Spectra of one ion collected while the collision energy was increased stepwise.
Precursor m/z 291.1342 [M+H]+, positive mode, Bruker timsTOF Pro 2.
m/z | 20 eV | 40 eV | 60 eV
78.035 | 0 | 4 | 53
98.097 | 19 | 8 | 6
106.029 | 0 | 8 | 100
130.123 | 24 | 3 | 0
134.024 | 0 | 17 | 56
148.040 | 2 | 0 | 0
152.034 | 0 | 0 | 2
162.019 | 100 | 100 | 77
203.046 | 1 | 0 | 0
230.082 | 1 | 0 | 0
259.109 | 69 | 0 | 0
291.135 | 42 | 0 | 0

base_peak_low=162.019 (C8H4NO3+); base_peak_high=106.029 (C6H4NO+)
{"fragments": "259.109 C14H15N2O3+, 162.019 C8H4NO3+, 134.024 C7H4NO2+, 130.123 C7H16NO+, 106.029 C6H4NO+, 98.097 C6H12N+, 78.035 C5H4N+", "formula": "C15H18N2O4", "name": "5-(4-methoxyazepane-1-carbonyl)-2,3-dihydro-1,3-benzoxazol-2-one", "smiles": "COC1CCCN(C(=O)c2ccc3oc(=O)[nH]c3c2)CC1"}
